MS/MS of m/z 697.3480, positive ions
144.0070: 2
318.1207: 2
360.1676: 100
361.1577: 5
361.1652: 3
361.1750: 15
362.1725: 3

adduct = [2M+Na]+
formula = C20H23N3O2
fragments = 360.1676 C20H23N3NaO2+
groups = amide, aniline nitrogen, benzene ring, pyridine
smiles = c12ccccc1N(CC)CCN2C(=O)c1ccc(OCC2CC2)nc1
instrument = Bruker timsTOF Pro 2
collision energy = 60 eV
ccs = 280.4
